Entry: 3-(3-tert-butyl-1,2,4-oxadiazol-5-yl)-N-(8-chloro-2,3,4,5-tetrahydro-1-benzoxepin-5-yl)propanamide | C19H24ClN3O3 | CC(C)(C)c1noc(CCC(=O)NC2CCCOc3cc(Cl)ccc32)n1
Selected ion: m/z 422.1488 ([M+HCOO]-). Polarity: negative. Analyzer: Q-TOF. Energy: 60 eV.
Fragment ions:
STRONG [30-100%]: 95.0248 [C4H3N2O-], 126.9951 [C6H4ClO-], 154.0058 [C7H5ClNO-], 179.0263 [C10H8ClO-]. MEDIUM [5-30%]: 95.0286, 96.0093, 123.0566 [C6H7N2O-], 151.0884 [C8H11N2O-], 153.1030 [C8H13N2O-], 168.0211, 196.0532 [C10H11ClNO-], 349.1347 [C18H22ClN2O3-]. WEAK [0-5%]: 138.0820, 144.0442 [C9H6NO-], 196.0488.
Collision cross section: 207.8
